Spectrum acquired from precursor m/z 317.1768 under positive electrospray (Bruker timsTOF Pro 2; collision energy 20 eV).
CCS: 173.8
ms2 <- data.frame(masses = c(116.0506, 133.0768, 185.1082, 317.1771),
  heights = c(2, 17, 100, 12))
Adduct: [M+H]+
Formula: C20H20N4
Precursor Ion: C20H21N4+
Smiles: Cc1ccc2[nH]c(C3CCCN3Cc3ccc(C#N)cc3)nc2c1
